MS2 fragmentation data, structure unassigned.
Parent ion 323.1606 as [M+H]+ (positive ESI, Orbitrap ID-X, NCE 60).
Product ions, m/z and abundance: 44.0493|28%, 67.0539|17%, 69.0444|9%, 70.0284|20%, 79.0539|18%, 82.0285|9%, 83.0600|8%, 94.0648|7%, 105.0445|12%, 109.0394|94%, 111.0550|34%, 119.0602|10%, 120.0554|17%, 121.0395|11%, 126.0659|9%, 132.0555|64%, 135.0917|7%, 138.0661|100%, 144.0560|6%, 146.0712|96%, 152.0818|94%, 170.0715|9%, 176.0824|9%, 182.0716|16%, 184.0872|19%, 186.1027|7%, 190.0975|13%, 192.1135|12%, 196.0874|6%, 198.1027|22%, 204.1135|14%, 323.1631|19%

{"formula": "C17H18N6O", "rdbe": "12", "groups": "methoxy, nitrile, pyridine, pyrrolidine, pyrimidine", "smiles": "N1(c2nccc(OC)n2)CC2CN(c3ccc(C#N)cn3)CC2C1"}
